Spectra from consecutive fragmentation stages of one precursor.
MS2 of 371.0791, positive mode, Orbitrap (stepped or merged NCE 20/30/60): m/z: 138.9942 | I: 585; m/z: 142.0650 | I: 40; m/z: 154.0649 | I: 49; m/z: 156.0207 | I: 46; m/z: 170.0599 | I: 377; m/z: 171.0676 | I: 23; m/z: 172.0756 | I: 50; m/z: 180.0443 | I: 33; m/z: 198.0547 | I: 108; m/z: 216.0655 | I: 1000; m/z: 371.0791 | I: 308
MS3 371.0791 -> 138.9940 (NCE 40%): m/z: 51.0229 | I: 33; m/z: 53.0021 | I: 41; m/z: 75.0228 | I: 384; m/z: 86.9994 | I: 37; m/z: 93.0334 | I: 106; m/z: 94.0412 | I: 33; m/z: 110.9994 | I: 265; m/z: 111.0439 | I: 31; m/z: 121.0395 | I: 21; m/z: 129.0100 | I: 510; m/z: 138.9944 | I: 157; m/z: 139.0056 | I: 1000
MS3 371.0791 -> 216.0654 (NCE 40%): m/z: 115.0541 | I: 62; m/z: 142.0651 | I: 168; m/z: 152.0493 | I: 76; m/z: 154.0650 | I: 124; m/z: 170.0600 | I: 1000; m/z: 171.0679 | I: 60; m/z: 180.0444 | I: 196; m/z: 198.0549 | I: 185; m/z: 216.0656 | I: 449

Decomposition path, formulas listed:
C19H16ClN2O4+ -(C12H12N2O3)-> C7H4ClO+
C19H16ClN2O4+ -(C7H6ClNO)-> C12H10NO3+
Adduct: [M+H]+
Formula: C19H15ClN2O4
Smiles: O=C(NC(Cc1cc(=O)[nH]c2ccccc12)C(=O)O)c1ccccc1Cl
